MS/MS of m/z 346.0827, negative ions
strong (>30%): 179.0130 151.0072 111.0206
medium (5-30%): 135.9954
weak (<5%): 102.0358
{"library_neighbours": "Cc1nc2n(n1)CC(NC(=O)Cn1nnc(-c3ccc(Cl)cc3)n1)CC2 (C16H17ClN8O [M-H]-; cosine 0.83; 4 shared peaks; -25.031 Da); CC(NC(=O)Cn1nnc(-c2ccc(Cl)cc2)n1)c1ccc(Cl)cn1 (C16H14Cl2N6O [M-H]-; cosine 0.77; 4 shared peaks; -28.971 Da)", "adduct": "[M-H]-", "candidate_formulas": "C11H23ClNO7P (-0.3 ppm), C14H14ClN7O2 (+0.7 ppm), C9H20ClFN5O4P (-7.4 ppm), C13H21Cl2F2NO3 (+9.6 ppm); 90 CHNOPSFCl formulas within 10 ppm", "formula": "C14H14ClN7O2", "smiles": "c1(-c2ccc(Cl)cc2)nnn(CC(=O)NC(C)c2nc(C)no2)n1", "instrument": "Bruker timsTOF Pro 2", "collision_energy": "40 eV", "ccs": "187.4"}
